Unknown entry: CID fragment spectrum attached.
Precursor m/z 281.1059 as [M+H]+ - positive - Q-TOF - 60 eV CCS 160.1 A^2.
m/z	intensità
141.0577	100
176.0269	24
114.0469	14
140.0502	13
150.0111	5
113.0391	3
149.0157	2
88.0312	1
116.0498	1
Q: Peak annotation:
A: 176.0269 C10H7ClN+, 141.0577 C10H7N+, 140.0502 C10H6N+
Q: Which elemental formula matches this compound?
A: C14H17ClN2O2
Q: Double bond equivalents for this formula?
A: 7
Q: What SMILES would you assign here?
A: COCC(CO)NCc1ccc(Cl)c2cccnc12
